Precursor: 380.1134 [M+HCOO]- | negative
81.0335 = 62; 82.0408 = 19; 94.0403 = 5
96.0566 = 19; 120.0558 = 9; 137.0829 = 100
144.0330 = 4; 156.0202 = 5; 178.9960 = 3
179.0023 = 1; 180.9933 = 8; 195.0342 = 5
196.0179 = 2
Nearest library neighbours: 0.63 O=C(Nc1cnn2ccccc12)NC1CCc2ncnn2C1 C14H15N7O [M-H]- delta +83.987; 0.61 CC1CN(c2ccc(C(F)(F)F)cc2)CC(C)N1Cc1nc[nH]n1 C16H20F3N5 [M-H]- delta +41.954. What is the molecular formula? C15H18ClN5O2. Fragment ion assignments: 195.0342 C9H8ClN2O-, 137.0829 C6H9N4-, 120.0558 C6H6N3-, 96.0566 C4H6N3-, 94.0403 C4H4N3-, 82.0408 C3H4N3-, 81.0335 C5H5O-. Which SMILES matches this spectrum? COc1cc(Cl)ccc1CNC(=O)NC1CCc2ncnn2C1. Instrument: Bruker timsTOF Pro 2. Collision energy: 60 eV. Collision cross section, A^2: 191.9.
